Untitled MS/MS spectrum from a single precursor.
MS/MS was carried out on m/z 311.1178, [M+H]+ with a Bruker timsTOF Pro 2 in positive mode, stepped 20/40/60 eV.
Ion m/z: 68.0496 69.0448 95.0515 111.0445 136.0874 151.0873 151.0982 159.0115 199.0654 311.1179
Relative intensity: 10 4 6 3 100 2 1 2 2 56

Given [M+H]+, one obtains M = 311.1178 - 1.0073 = 310.1105 Da.
Accurate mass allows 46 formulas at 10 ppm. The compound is C13H18N4O3S (+1.8 ppm, 7 rings plus double bonds).
What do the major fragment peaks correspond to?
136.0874 C7H10N3+, loss of C6H9NO3S
68.0496 C4H6N+, loss of C9H13N3O3S
Which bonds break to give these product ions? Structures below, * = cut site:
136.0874 *C1CCCn2nc(C)nc21
The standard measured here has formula C13H18N4O3S and structure c1(C)nc2n(n1)CCCC2NS(=O)(=O)c1cc(C)oc1C.
